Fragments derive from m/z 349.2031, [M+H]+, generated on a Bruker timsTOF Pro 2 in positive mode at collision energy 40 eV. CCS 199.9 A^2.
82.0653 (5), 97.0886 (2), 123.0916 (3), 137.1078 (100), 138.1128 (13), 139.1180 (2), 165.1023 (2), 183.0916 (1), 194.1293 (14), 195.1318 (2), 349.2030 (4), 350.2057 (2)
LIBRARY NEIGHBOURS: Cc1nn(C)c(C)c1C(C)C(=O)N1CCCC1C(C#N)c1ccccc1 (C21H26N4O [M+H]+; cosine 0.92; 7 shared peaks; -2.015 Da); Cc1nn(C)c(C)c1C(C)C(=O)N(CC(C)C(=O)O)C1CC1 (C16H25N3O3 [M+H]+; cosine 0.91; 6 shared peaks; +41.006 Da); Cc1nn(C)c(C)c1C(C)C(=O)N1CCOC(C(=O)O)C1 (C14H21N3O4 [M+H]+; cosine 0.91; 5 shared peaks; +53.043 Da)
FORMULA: C21H24N4O
PRECURSOR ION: C21H25N4O+
SMILES: Cc1nn(C)c(C)c1C(C)C(=O)N1CC=C(c2ccc(C#N)cc2)CC1
